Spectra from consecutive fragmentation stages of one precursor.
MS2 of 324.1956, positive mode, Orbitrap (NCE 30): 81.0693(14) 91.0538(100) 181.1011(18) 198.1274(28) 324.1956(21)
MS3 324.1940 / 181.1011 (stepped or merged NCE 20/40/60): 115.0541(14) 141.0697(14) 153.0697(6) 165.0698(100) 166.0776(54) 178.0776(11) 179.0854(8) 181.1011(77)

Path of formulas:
C21H26NO2+, minus C7H13NO2 gives C14H13+
Precursor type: [M+H]+. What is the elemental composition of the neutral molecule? C21H25NO2. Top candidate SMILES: N(Cc1ccccc1)(Cc1ccccc1)C1CCC(C(=O)O)CC1.
